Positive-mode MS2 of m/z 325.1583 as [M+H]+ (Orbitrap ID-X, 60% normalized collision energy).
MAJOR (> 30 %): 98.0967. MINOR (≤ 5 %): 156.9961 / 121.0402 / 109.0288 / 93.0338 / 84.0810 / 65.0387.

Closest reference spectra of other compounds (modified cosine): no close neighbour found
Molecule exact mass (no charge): 324.1508
Candidate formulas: C16H24N2O3S (+0.8 ppm), C15H26ClFO4 (+2.0 ppm), C13H25FN2O4S (-2.7 ppm); 21 CHNOPSFCl formulas within 5 ppm
Elemental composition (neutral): C16H24N2O3S
Peak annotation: 98.0967 C6H12N+, 84.0810 C5H10N+
Structure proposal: O=S(=O)(c1ccccc1O)N1CCC(CN2CCCC2)CC1
